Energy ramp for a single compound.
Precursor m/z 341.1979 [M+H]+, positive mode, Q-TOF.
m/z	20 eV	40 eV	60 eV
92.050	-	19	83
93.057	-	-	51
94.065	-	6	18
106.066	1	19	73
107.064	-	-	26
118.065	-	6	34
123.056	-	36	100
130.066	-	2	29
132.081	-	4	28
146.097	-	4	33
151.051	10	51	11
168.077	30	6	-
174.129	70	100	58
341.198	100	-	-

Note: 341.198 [C19H25N4O2+] is the top peak at low CE, replaced by 123.056 [C6H7N2O+] once the energy is high.
Elemental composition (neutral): C19H24N4O2
Which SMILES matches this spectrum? Cc1nc(C(=O)NC(c2cccnc2)C2CCCCC2)c(=O)[nH]c1C
